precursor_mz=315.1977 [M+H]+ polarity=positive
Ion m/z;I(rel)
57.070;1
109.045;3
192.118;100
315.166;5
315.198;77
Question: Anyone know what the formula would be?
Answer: C18H23FN4
Question: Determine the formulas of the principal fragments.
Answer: 192.118 C12H15FN+, 109.045 C7H6F+
Question: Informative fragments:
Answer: 109.045 = fluorobenzyl
Question: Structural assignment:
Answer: Cc1cnc(N(C)C2CCCN(Cc3ccccc3F)C2)nc1
Question: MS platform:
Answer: Orbitrap ID-X
Question: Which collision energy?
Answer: NCE 20%
